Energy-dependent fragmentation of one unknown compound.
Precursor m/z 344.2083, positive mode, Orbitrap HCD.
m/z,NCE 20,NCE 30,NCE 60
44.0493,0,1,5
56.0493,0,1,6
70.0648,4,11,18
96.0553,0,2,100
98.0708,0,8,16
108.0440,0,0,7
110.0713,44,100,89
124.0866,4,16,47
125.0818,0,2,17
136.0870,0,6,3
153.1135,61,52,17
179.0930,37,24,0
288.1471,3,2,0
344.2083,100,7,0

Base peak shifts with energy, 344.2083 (C18H26N5O2+) first, then 96.0553 (C4H6N3+) at the top of the ramp.
{"adduct": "[M+H]+", "fragments": "179.0930 C8H11N4O+; 153.1135 C7H13N4+; 125.0818 C5H9N4+; 124.0866 C6H10N3+; 110.0713 C5H8N3+; 98.0708 C4H8N3+; 96.0553 C4H6N3+; 70.0648 C4H8N+", "formula": "C18H25N5O2", "smiles": "O(c1ccc(NC(=O)N2CCCn3nc(N)cc3C2)cc1)C(C)CC"}
